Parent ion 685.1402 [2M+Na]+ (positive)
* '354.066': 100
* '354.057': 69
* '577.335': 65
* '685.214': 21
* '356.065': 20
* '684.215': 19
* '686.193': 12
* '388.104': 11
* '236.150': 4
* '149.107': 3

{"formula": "C13H18ClN3O3S", "fragments": "149.107 C9H13N2+", "groups": "amide; sulfonamide; benzene ring; aryl chloride", "smiles": "Cc1ccc(NC(=O)CN2CCCN(C)S2(=O)=O)cc1Cl", "name": "N-(3-chloro-4-methylphenyl)-2-(6-methyl-1,1-dioxo-1lambda6,2,6-thiadiazinan-2-yl)acetamide", "instrument": "Bruker timsTOF Pro 2", "collision_energy": "stepped 20/40/60 eV", "ccs": "232.1"}
